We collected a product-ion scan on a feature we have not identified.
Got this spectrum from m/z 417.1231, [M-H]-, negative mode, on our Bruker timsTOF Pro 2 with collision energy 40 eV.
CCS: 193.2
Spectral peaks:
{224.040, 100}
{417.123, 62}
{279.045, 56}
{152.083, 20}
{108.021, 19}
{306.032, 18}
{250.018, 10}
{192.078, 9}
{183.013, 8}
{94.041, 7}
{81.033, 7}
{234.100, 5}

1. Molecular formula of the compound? C19H20ClFN6O2
2. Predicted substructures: amide; benzene ring; pyrazole; aryl fluoride; aryl chloride
3. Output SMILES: O=C(Cn1nc2n(c1=O)CCCCC2)Nc1ccnn1Cc1ccc(Cl)c(F)c1
